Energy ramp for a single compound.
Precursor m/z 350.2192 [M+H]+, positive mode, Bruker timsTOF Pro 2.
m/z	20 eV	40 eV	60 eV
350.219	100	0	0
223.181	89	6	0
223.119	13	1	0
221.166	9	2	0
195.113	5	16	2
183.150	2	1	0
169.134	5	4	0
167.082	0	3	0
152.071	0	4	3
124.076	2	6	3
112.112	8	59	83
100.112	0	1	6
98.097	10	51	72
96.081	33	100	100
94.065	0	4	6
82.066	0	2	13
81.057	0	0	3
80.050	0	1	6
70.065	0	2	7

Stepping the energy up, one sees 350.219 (C17H28N5O3+) lose its lead to 96.081 (C6H10N+).
What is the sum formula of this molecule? C17H27N5O3
Proposed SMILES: N1(CC(=O)N2CCC(C)CC2)CCC(n2cc(C(=O)OC)nn2)CC1
Give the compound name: methyl 1-{1-[2-(4-methylpiperidin-1-yl)-2-oxoethyl]piperidin-4-yl}-1H-1,2,3-triazole-4-carboxylate
